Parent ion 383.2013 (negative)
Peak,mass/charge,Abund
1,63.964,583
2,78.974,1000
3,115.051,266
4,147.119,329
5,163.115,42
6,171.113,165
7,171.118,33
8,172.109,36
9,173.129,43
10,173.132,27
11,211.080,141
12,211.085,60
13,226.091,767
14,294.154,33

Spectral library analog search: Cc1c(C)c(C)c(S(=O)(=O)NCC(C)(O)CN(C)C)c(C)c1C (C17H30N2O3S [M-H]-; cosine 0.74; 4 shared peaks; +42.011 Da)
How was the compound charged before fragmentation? [M-H]-
How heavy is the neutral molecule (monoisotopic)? 384.2083
Candidate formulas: C19H32N2O4S (+0.8 ppm), C16H33FN2O5S (-2.2 ppm), C15H32N2O9 (-5.7 ppm); 63 CHNOPSFCl formulas within 10 ppm
Best-fit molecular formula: C19H32N2O4S
If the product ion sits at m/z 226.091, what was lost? C8H15NO2
Annotation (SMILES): Cc1c(C)c(C)c(S(=O)(=O)NC(CC(C)C)C(=O)NCCO)c(C)c1C
Instrument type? Bruker timsTOF Pro 2
Which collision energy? 60 eV
CCS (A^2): 191.3
